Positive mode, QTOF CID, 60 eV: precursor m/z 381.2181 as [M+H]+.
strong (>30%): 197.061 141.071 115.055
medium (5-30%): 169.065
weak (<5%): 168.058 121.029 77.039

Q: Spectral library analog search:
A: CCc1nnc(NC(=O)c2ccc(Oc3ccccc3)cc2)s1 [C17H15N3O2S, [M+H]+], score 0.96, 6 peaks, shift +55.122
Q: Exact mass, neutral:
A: 380.2100
Q: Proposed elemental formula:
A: C23H28N2O3
Q: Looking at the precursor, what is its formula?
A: C23H29N2O3+
Q: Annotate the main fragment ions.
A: 197.061 C13H9O2+; 169.065 C12H9O+; 141.071 C11H9+
Q: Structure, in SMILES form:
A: O=C(c1ccc(Oc2ccccc2)cc1)N1CCN(CC2CCOCC2)CC1
